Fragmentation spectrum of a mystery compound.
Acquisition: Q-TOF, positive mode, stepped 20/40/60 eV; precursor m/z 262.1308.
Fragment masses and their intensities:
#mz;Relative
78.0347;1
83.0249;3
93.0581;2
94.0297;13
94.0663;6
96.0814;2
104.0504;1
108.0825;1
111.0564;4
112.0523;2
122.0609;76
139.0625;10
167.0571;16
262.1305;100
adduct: [M+H]+
formula: C12H15N5O2
smiles: CCn1cccc1C(=O)N1CCn2c(n[nH]c2=O)C1
name: 7-(1-ethyl-1H-pyrrole-2-carbonyl)-2H,3H,5H,6H,7H,8H-[1,2,4]triazolo[4,3-a]pyrazin-3-one
